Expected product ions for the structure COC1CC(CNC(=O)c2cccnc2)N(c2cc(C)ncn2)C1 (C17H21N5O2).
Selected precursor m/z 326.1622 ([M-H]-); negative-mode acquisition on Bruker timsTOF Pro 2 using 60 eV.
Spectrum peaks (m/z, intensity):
**weak (below 5%)** 81.0452 [C4H5N2-]; 110.0166; 134.0701
**medium (5-30%)** 107.0629 [C6H7N2-]; 132.0575 [C7H6N3-]; 134.0737 [C7H8N3-]
**strong (above 30% of base peak)** 78.0350 [C5H4N-]; 108.0568 [C5H6N3-]; 160.0880 [C9H10N3-]
Ion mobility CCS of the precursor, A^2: 185.1
